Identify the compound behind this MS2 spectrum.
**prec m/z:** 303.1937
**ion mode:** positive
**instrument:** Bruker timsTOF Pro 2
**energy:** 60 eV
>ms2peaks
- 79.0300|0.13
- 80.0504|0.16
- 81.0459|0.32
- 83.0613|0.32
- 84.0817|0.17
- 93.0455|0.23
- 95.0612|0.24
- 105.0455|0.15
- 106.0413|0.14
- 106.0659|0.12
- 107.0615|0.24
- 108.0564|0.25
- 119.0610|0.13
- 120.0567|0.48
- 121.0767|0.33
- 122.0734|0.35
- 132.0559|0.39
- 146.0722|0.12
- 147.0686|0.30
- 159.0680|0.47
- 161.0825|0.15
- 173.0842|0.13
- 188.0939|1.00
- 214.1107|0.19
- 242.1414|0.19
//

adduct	[M+H]+
precursor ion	C15H23N6O+
fragments	188.0939 C9H10N5+, 159.0680 C8H7N4+, 132.0559 C7H6N3+, 122.0734 C6H8N3+, 120.0567 C6H6N3+
formula	C15H22N6O
groups	alcohol, secondary amine, aniline nitrogen, piperidine, imidazole
smiles	c1ncc(N2CCC(NCCO)CC2)nc1-n1ccnc1C
